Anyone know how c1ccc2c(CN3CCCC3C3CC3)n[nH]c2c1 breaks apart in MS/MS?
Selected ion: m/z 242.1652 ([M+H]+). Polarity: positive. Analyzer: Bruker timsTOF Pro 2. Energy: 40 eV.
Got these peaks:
m/z 77.039 (9) C6H5+
m/z 95.085 (4) C7H11+
m/z 104.050 (13)
m/z 131.061 (100) C8H7N2+
Collision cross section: 156.5
